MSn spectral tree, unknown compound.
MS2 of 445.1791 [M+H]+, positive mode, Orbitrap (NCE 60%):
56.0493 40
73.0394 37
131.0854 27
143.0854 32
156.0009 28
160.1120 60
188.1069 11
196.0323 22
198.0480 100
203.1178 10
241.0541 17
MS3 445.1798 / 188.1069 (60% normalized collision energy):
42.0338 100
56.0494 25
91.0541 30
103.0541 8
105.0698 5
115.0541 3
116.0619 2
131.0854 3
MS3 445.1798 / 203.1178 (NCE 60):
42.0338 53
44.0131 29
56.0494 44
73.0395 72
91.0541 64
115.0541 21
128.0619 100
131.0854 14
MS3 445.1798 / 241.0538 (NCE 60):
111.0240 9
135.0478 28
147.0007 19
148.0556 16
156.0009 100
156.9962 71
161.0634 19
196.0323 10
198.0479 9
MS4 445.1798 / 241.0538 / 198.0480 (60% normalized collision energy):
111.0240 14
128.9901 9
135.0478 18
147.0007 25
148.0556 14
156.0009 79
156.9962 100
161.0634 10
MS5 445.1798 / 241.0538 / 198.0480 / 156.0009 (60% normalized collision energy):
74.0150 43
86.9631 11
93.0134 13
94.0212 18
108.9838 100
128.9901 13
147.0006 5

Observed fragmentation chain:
C23H27ClFN4O2+, minus C11H13ClFN3O gives C12H14NO+
C23H27ClFN4O2+, minus C11H12ClFN2O gives C12H15N2O+
C23H27ClFN4O2+, minus C12H16N2O gives C11H11ClFN2O+, minus CHNO gives C10H10ClFN+, minus C3H6 gives C7H4ClFN+
Formula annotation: C23H26ClFN4O2
Propose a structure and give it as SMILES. NC(=O)C1(c2ccccc2)CCN(C(=O)NC2CCN(c3ccc(Cl)c(F)c3)C2)CC1
